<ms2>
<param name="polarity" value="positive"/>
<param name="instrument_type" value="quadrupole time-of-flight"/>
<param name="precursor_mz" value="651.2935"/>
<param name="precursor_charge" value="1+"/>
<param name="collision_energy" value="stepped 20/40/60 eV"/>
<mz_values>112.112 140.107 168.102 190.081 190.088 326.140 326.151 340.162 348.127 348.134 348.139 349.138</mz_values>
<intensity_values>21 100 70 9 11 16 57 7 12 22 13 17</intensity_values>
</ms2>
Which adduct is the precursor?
[2M+H]+
Which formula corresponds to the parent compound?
C18H19N3O3
Deduced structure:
O=C1CCCCCCN1Cc1nc(-c2cc3ccccc3o2)no1
Molecule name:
1-{[3-(1-benzofuran-2-yl)-1,2,4-oxadiazol-5-yl]methyl}azocan-2-one
